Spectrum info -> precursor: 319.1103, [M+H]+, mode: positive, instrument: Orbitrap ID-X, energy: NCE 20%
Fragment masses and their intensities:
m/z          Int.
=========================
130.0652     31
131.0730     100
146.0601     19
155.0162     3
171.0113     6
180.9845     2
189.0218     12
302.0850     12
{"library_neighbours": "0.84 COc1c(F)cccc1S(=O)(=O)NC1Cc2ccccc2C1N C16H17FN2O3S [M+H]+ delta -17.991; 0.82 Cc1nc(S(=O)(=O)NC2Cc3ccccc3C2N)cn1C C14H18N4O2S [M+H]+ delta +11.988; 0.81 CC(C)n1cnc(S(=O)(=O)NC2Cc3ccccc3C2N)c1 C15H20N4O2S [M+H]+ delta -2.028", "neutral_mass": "318.1038", "formula": "C16H18N2O3S", "fragments": "302.0850 C16H16NO3S+; 131.0730 C9H9N+; 130.0652 C9H8N+", "smiles": "COc1ccccc1S(=O)(=O)NC1Cc2ccccc2C1N"}
